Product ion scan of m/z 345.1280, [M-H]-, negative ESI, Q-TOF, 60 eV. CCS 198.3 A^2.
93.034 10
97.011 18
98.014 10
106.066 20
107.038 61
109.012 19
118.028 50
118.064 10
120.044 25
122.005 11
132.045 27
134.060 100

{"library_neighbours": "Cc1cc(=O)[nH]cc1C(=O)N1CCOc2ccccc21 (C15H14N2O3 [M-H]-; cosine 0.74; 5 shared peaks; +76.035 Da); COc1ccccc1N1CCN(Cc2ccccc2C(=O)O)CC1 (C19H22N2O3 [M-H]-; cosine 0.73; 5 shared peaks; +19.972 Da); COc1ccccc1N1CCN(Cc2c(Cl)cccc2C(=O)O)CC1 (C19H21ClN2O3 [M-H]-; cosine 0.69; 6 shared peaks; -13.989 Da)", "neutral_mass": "346.1351", "formula": "C18H22N2O3S", "smiles": "COc1ccccc1N1CCN(Cc2cc(C(=O)O)sc2C)CC1"}
